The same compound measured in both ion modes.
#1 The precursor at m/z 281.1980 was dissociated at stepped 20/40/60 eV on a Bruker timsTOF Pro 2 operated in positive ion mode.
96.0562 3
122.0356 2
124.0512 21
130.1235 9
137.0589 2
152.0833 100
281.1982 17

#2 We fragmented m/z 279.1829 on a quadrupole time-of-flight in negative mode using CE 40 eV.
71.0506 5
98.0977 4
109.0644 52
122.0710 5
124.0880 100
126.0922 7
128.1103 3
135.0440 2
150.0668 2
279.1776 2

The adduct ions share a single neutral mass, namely 280.1907 from 281.1980 as [M+H]+, 280.1902 from 279.1829 as [M-H]-.
1. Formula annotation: C14H24N4O2
2. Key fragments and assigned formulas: from the [M-H]- precursor, 126.0922 C7H12NO-; 124.0880 C6H10N3-; 122.0710 C6H8N3-; 109.0644 C7H9O-; 71.0506 C4H7O-
3. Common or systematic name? 2-ethyl-N-(3-ethyl-1-methyl-1H-pyrazol-5-yl)-2-methylmorpholine-4-carboxamide
4. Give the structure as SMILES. CCc1cc(NC(=O)N2CCOC(C)(CC)C2)n(C)n1
